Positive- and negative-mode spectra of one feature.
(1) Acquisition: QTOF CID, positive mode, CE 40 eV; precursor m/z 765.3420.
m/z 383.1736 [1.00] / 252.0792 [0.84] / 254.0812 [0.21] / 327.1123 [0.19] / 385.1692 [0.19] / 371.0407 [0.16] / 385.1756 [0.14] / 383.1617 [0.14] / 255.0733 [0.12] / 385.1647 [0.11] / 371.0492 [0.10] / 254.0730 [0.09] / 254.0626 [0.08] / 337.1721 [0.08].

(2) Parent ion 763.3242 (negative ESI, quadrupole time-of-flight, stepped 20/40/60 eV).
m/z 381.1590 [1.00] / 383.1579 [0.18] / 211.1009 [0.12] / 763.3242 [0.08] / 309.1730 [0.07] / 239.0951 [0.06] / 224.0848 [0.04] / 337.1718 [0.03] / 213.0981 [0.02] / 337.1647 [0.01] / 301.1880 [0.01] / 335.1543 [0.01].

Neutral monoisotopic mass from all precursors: 382.1674 from 765.3420 as [2M+H]+, 382.1657 from 763.3242 as [2M-H]-.
{"formula": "C19H27ClN2O4", "fragments": "from the [2M-H]- precursor, 381.1590 C19H26ClN2O4-; 309.1730 C17H26ClN2O-; 239.0951 C12H16ClN2O-; 224.0848 C12H15ClNO-; 211.1009 C11H16ClN2-", "smiles": "C(C)(CC)N(CC(=O)O)C(=O)c1cc(NC(=O)CC(C)(C)C)ccc1Cl"}
